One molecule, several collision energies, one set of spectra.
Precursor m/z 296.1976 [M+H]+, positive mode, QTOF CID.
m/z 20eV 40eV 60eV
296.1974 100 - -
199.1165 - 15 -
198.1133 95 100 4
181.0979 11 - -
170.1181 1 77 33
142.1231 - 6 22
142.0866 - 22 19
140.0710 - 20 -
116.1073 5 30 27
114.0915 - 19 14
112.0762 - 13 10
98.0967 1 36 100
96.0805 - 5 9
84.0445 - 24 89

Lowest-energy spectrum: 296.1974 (C15H26N3O3+) on top. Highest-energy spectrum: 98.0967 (C6H12N+) on top.
{"fragments": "181.0979 C9H13N2O2+; 170.1181 C9H16NO2+; 142.1231 C8H16NO+; 142.0866 C7H12NO2+; 140.0710 C7H10NO2+; 116.1073 C6H14NO+; 114.0915 C6H12NO+; 112.0762 C6H10NO+", "formula": "C15H25N3O3", "smiles": "CC1CN(C(=O)CCc2nc(C(C)(C)C)no2)CC(C)O1"}
